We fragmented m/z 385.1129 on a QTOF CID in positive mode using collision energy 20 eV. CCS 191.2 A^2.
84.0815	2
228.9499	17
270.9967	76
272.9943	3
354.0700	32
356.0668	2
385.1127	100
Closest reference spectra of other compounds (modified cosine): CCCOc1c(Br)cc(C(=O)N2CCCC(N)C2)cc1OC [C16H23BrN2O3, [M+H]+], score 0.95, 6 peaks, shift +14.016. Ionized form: [M+H]+. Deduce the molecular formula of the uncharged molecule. C17H25BrN2O3. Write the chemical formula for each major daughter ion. 354.0700 C16H21BrNO3+, 270.9967 C11H12BrO3+, 228.9499 C8H6BrO3+. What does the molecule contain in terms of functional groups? amide, methoxy, secondary amine, benzene ring, piperidine, aryl bromide. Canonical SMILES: CCCOc1c(Br)cc(C(=O)N2CCCC(NC)C2)cc1OC. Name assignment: 1-(3-bromo-5-methoxy-4-propoxybenzoyl)-N-methylpiperidin-3-amine.
